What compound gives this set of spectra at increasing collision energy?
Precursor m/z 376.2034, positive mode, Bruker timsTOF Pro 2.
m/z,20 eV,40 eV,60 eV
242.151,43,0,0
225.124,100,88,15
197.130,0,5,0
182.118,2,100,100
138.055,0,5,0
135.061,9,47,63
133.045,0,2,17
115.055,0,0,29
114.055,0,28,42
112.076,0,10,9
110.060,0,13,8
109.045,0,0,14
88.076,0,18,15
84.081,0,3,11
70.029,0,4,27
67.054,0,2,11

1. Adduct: [M+H]+
2. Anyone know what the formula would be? C20H26FN3O3
3. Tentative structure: O=C(NC1CCc2c(F)cccc21)N1CCC(C(=O)N2CCOCC2)CC1
4. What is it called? N-(4-fluoro-2,3-dihydro-1H-inden-1-yl)-4-(morpholine-4-carbonyl)piperidine-1-carboxamide
